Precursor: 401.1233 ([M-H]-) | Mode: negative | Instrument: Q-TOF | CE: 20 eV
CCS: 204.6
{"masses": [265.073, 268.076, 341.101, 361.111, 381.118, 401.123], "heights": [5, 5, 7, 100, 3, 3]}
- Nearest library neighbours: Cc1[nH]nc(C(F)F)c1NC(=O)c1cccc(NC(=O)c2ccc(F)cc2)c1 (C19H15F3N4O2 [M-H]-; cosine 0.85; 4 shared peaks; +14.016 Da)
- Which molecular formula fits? C20H17F3N4O2
- Give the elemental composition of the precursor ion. C20H16F3N4O2-
- Which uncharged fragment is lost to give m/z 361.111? F2H2
- Structure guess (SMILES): Cc1ccc(C(=O)Nc2c(C(F)F)n[nH]c2C)cc1NC(=O)c1ccccc1F
